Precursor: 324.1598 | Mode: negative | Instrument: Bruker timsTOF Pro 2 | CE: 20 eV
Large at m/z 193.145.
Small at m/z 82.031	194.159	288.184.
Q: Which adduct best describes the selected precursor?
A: [M+Cl]-
Q: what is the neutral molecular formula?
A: C15H23N5O
Q: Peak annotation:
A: 193.145 C10H17N4-
Q: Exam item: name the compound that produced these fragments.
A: 1-[(5-methyl-1,2-oxazol-4-yl)methyl]-2-[5-(propan-2-yl)-1H-1,2,4-triazol-3-yl]piperidine
Q: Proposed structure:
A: Cc1oncc1CN1CCCCC1c1n[nH]c(C(C)C)n1
